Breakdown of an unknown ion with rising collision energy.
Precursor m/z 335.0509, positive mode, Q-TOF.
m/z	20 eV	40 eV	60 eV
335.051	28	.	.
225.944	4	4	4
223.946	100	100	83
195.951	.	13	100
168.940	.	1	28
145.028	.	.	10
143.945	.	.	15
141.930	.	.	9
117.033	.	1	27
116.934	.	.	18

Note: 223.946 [C7H3BrN3O+] is the top peak at low CE, replaced by 195.951 [C6H3BrN3+] once the energy is high.
Q: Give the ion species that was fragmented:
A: [M+H]+
Q: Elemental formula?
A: C14H15BrN4O
Q: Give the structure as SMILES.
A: n12cc(Br)cnc1c(C(=O)NCC1CC=CCC1)cn2
